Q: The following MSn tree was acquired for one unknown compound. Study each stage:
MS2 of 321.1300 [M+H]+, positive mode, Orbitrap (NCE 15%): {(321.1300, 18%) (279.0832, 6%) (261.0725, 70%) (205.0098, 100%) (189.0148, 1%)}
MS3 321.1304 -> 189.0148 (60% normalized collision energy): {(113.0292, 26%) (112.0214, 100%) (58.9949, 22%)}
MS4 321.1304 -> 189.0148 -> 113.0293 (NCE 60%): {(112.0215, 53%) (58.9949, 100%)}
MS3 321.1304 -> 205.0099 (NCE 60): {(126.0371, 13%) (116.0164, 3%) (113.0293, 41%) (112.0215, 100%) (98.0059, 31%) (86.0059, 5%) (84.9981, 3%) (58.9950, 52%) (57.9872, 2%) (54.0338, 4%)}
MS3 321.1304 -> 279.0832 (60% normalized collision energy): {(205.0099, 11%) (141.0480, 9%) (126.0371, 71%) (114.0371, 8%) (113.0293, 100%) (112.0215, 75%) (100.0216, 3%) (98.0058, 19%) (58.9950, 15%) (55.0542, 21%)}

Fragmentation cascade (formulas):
C13H25N2O3S2+ -(C7H16O2)-> C6H9N2OS2+ -(CH2NOS)-> C5H7NS+
C13H25N2O3S2+ -(C7H16O)-> C6H9N2O2S2+
C13H25N2O3S2+ -(C3H6)-> C10H19N2O3S2+
{"formula": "C13H24N2O3S2", "smiles": "CC(C)OC(C)(C)CS(=O)(=O)NCC(C)c1nccs1"}
